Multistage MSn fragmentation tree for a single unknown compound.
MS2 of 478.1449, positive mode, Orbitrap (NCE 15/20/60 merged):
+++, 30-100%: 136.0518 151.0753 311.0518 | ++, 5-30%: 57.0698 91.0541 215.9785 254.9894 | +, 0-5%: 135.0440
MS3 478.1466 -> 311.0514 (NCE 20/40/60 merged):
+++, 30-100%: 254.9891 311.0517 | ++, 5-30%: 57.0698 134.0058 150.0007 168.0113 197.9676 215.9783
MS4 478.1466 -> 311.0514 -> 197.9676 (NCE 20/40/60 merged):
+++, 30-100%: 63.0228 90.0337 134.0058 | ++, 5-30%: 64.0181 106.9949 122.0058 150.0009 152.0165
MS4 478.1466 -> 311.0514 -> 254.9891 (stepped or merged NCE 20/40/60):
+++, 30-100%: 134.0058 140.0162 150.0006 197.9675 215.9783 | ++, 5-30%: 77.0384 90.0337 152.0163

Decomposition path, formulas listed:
C22H28N3O5S2+ -(C9H13NO2)-> C13H15N2O3S2+ -(C6H11NO)-> C7H4NO2S2+
C22H28N3O5S2+ -(C9H13NO2)-> C13H15N2O3S2+ -(C4H8)-> C9H7N2O3S2+
Precursor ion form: [M+H]+
Top-ranked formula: C22H27N3O5S2
Propose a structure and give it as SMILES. CCCCN1C(SCC(=O)NCc2cccc(OC)c2OC)=NS(=O)(=O)c2ccccc21
